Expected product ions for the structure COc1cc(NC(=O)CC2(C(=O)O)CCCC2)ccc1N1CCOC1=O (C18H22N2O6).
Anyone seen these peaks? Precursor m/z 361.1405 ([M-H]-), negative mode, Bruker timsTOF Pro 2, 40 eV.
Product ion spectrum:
strong (>30%): 207.077 [C10H11N2O3-]
medium (5-30%): 105.046 [C6H5N2-] 107.058 109.065 [C7H9O-] 131.061 [C8H7N2-] 133.040 [C7H5N2O-] 135.056 [C7H7N2O-] 146.048 148.064 [C8H8N2O-] 153.056 [C8H9O3-] 161.072 [C9H9N2O-] 175.051 [C9H7N2O2-] 192.054 243.114 [C14H15N2O2-] 317.150 [C17H21N2O4-]
weak (<5%): 219.041 [C10H7N2O4-]
